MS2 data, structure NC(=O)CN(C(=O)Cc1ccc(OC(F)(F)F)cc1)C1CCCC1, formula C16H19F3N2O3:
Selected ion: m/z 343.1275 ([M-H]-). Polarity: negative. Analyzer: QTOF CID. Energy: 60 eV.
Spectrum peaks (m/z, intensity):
mzs = [84.9903, 141.1040, 132.0198, 132.0269, 132.0224]
intensities = [100, 29, 17, 15, 8]
